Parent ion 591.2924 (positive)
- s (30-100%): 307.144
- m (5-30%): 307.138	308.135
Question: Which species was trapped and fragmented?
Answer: [2M+Na]+
Question: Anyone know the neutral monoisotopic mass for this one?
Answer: 284.1525
Question: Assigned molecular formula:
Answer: C17H20N2O2
Question: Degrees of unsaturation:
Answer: 9
Question: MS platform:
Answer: Bruker timsTOF Pro 2
Question: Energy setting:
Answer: 20 eV
Question: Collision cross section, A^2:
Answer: 235.6
